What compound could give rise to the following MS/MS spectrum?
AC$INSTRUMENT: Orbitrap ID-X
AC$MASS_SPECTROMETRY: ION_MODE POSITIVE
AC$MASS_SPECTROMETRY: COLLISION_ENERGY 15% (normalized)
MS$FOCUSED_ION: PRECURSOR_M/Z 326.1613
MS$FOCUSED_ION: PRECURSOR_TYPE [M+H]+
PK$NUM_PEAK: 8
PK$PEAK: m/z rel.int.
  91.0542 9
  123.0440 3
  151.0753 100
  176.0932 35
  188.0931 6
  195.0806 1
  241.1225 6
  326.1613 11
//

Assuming [M+H]+, subtracting the adduct gives 326.1613 - 1.0073 = 325.1540 Da for the neutral.
Within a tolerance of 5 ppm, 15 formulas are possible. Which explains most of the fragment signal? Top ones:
C17H19N5O2 +0.5 ppm, 100%
C14H20FN5O3 -3.1 ppm, 99%
C16H23NO6 +4.6 ppm, 70%
C15H24N3O3P -4.6 ppm, 74%
C17H19N5O2 is favoured by the fragmentation data (+0.5 ppm; RDBE 11).
Peak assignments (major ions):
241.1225 C16H17O2+, loss of CH3N5
188.0931 C9H10N5+, loss of C8H10O2
176.0932 C8H10N5+, loss of C9H10O2
151.0753 C9H11O2+, loss of C8H9N5
91.0542 C7H7+, loss of C10H13N5O2; benzyl/tropylium
Identified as CCOc1cccc(CNc2nn[nH]n2)c1OCc1ccccc1 (molecular formula C17H19N5O2).
